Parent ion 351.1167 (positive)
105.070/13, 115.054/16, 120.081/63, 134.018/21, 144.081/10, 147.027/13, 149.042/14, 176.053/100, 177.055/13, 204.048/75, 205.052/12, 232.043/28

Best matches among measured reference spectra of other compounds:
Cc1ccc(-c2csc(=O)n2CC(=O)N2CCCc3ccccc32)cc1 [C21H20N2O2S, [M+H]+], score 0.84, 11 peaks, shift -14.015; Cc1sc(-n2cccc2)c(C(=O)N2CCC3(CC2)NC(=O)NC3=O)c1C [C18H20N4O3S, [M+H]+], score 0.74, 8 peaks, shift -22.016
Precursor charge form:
[M+H-NH3]+
What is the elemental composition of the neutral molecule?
C20H21N3O2S
Which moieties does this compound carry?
amide; primary amine; benzene ring; thiazole
Putative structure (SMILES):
Cc1sc(=O)n(CC(=O)N(C)c2ccc(CN)cc2)c1-c1ccccc1
Instrument:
Bruker timsTOF Pro 2
Collision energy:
20/40/60 eV combined
Collision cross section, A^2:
180.6
